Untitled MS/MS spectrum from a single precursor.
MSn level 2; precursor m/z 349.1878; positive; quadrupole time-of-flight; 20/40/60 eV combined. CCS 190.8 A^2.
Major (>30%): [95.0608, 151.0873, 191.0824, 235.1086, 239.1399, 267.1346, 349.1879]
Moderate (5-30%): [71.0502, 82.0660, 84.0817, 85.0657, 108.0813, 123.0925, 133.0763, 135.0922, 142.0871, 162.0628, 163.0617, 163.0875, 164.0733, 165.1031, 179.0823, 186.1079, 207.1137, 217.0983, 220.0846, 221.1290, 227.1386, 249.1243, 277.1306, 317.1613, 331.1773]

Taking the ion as [M+H]+, the neutral mass is 349.1878 - 1.0073 = 348.1805 Da.
Q: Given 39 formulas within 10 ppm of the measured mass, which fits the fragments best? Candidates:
C10H24N10O2S +0.2 ppm, 86%
C17H24N4O4 +2.2 ppm, 90%
C11H25N8O3P +5.2 ppm, 85%
C10H21FN10O3 +6.6 ppm, 90%
Rather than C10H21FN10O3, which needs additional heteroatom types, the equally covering C17H24N4O4 is selected (+2.2 ppm, RDBE 8).
Fragment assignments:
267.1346 C13H19N2O4+, loss of C4H6N2
239.1399 C12H19N2O3+, loss of C5H6N2O
235.1086 C12H15N2O3+, loss of C5H10N2O
207.1137 C11H15N2O2+, loss of C6H10N2O2
191.0824 C10H11N2O2+, loss of C7H14N2O2
179.0823 C9H11N2O2+, loss of C8H14N2O2
151.0873 C8H11N2O+, loss of C9H14N2O3
142.0871 C7H12NO2+, loss of C10H13N3O2
95.0608 C5H7N2+, loss of C12H18N2O4
Fragmentation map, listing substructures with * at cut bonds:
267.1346 *Cc1cc(C(=O)N2CC(COC)OC(C)(C)C2)no1
239.1399 *Cc1cc(C(=O)N2CC(C*)OC(C)(C)C2)no1
235.1086 *Cc1cc(C(=O)N2CC(C*)OC(C)(C)C2)no1
95.0608 *Cn1cc(C)cn1
Confirmed: C1(C)(C)CN(C(=O)c2cc(Cn3cc(C)cn3)on2)CC(COC)O1 (C17H24N4O4).
